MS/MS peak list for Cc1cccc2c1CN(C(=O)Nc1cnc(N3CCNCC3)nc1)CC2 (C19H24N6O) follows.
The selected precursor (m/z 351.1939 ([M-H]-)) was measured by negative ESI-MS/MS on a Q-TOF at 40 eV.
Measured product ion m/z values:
108.044 8
134.059 12
144.081 5
149.047 5
178.110 100
204.089 12
351.194 2
